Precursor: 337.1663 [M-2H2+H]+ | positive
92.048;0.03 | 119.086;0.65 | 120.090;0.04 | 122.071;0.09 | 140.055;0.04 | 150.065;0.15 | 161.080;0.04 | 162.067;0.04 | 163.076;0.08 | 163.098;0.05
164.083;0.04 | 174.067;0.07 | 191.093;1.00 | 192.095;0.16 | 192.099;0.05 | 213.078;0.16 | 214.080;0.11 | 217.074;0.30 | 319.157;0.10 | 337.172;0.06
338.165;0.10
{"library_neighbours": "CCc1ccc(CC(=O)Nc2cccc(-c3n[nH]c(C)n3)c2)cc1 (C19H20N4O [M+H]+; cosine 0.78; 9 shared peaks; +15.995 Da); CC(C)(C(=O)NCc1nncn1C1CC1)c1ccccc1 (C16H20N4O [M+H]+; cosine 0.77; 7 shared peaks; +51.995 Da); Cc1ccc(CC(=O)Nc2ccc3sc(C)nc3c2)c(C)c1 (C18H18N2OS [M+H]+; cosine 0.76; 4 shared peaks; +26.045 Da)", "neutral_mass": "340.1899", "formula": "C19H24N4O2", "fragments": "191.093 C9H11N4O+, 122.071 C6H8N3+, 119.086 C9H11+", "groups": "amide, lactam, benzene ring, imidazole", "smiles": "Cc1ccc(C)c(CC(=O)NC2CCC(=O)NC2c2cncn2C)c1", "instrument": "Bruker timsTOF Pro 2", "collision_energy": "40 eV", "ccs": "175.4"}
